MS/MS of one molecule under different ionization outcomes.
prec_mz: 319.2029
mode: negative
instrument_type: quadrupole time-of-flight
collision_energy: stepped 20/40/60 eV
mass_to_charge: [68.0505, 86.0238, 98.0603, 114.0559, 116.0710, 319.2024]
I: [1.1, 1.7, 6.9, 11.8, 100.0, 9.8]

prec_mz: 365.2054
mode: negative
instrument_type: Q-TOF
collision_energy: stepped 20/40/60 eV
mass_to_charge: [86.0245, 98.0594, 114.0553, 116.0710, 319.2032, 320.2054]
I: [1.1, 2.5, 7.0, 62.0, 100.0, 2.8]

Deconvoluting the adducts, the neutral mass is 320.2102 from 319.2029 as [M-H]-; 320.2072 from 365.2054 as [M+HCOO]-.
Formula: C18H28N2O3
Fragments: from the [M+HCOO]- precursor, 319.2032 C18H27N2O3-, 116.0710 C5H10NO2-, 114.0553 C5H8NO2-
Smiles: CC(C)C(CNC(=O)N1CC(O)CC1CO)Cc1ccccc1
